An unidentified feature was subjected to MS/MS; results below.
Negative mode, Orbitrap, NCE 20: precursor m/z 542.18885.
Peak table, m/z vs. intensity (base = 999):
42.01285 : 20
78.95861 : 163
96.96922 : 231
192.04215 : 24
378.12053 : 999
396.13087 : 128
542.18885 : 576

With [M-H]- as the ion type, we get M = 542.18885 + 1.0073 = 543.1961.
The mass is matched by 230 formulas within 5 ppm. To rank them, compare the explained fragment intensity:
C22H33ClF3N3O7 +0.4 ppm, 99%
C21H33F3N3O8P +0.7 ppm, 99%
C27H34N3O5PS +0.8 ppm, 99%
C23H34N3O10P -3.8 ppm, 99%
Product-ion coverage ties C23H34N3O10P with C22H33ClF3N3O7; formula assigned as C23H34N3O10P (-3.8 ppm, RDBE 9).
Explaining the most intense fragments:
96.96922 H2O4P-, loss of C23H31N3O6; dihydrogen phosphate
78.95861 O3P-, loss of C23H33N3O7; metaphosphate
Fragments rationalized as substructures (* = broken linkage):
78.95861 *OP(*)(=O)O
Compound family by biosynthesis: Amino acids and Peptides; Small peptides; Dipeptides
This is phosphoramidon (C23H34N3O10P): CC(C)CC(NP(=O)(O)OC1OC(C)C(O)C(O)C1O)C(=O)NC(Cc1c[nH]c2ccccc12)C(=O)O
